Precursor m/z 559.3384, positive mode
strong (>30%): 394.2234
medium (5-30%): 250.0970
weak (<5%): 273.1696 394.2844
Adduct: [M+H]+
Candidate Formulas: C24H52ClN4O6P (-0.3 ppm), C32H42N6O3 (-1.3 ppm), C29H51ClF4OS (+4.6 ppm); 108 CHNOPSFCl formulas within 5 ppm
Formula: C32H42N6O3
Precursor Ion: C32H43N6O3+
Fragments: 394.2234 C22H28N5O2+; 250.0970 C15H12N3O+
Smiles: Cc1ccc(CCCO)c(NCc2ccc3nc(NCCCN4CCOCC4)n(Cc4nc(C)ccc4O)c3c2)c1
Instrument: Orbitrap ID-X
Collision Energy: 20% (normalized)
